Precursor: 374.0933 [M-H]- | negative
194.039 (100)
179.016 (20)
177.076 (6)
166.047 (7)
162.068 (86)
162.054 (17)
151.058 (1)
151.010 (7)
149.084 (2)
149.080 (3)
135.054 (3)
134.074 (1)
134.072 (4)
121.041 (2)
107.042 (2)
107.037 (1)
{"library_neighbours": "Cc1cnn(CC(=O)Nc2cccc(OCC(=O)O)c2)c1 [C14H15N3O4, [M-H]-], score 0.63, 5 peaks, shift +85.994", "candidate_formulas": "C16H17N5O4S (+1.2 ppm), C13H24ClF2N3OS2 (-3.1 ppm), C9H11F6N9O (+4.0 ppm), C13H15F2N5O6 (+4.1 ppm), C10H15FN9O4P (+9.9 ppm); 124 CHNOPSFCl formulas within 10 ppm", "formula": "C16H17N5O4S", "fragments": "194.039 C8H8N3OS-; 162.068 C8H8N3O-; 151.010 C5H3N4S-; 134.072 C7H8N3-", "groups": "amide; imide; urea; thioether; furan", "smiles": "Cc1occc1-c1nnc(SCC(=O)NC(=O)NCc2ccco2)n1C", "instrument": "Bruker timsTOF Pro 2", "collision_energy": "60 eV", "ccs": "188.0"}
